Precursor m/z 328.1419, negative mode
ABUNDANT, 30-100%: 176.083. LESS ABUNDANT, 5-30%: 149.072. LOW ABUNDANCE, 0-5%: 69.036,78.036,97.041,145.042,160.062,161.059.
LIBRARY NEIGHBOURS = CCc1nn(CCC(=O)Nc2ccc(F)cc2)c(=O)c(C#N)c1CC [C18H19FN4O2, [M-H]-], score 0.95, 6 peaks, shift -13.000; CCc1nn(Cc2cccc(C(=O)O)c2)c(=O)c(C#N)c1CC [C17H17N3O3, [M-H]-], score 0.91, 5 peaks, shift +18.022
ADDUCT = [M-H]-
FORMULA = C16H19N5O3
FRAGMENTS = 176.083 C9H10N3O-; 149.072 C8H9N2O-
GROUPS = amide, nitrile
NAME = 3-(5-cyano-3,4-diethyl-6-oxo-1,6-dihydropyridazin-1-yl)-N-(5-methyl-1,2-oxazol-3-yl)propanamide
SMILES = CCc1nn(CCC(=O)Nc2cc(C)on2)c(=O)c(C#N)c1CC
INSTRUMENT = Bruker timsTOF Pro 2
COLLISION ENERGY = 40 eV
CCS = 183.9
